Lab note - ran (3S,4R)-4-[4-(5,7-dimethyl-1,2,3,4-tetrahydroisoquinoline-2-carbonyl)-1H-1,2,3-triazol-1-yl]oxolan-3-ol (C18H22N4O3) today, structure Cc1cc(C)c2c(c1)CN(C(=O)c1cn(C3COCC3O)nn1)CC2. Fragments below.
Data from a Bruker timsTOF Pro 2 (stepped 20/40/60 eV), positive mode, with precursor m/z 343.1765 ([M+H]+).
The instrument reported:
[160.113] 1000 (C11H14N+), [156.066] 361, [343.176] 134 (C18H23N4O3+), [133.102] 102 (C10H13+), [315.170] 67, [144.083] 64 (C10H10N+), [158.097] 59 (C11H12N+), [69.034] 50 (C4H5O+), [70.029] 41 (C3H4NO+), [170.098] 39 (C12H12N+), [188.108] 37 (C12H14NO+), [130.065] 36 (C9H8N+), [143.085] 34 (C11H11+)
CCS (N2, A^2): 185.8
